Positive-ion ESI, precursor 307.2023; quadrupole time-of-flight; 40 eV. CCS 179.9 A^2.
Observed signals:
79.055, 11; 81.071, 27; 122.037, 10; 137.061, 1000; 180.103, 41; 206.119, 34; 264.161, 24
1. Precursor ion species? [M+H]+
2. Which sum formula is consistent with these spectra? C17H26N2O3
3. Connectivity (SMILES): CCc1oc(C(=O)N2CCN(CC3CCOC3)CC2)cc1C
